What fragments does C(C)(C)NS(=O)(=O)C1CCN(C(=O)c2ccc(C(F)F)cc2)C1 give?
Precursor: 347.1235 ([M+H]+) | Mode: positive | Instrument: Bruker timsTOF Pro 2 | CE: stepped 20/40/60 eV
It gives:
- up to 5%: 224.089, 101.020
- 5 to 30%: 305.078
- over 30%: 347.124, 155.032, 127.036
Ion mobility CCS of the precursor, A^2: 179.4
